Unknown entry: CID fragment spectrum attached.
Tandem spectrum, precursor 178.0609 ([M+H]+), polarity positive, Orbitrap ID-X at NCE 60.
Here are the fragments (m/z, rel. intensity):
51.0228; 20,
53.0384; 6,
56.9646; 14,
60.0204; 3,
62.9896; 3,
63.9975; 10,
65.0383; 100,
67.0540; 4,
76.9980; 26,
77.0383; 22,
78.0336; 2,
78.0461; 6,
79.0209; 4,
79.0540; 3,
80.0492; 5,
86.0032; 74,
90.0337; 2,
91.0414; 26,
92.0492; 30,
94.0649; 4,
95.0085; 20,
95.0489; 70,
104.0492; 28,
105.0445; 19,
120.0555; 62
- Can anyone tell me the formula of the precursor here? C8H8N3O2+
- m/z 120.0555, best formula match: C6H6N3+
- Interpret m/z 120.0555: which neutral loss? C2H2O2
- Key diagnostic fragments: 77.0383 = phenyl
- Based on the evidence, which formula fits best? C8H7N3O2
- What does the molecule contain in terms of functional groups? carboxylic acid, benzene ring
- Write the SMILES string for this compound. O=C(O)Cn1nnc2ccccc21
